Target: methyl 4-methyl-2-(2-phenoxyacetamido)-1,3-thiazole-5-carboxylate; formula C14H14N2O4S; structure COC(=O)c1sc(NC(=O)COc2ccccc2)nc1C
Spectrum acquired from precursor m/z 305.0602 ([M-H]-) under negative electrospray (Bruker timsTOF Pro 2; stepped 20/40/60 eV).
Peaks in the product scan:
93.0350 89
111.0026 7
117.0458 8
123.9861 3
137.9893 3
138.9975 8
156.0124 4
170.0159 9
171.0233 11
172.0077 7
175.0511 3
183.0235 3
211.0181 15
247.0550 19
305.0601 100
